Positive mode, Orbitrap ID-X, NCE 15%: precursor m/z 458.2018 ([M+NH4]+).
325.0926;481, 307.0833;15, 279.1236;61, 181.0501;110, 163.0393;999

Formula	C21H28O10
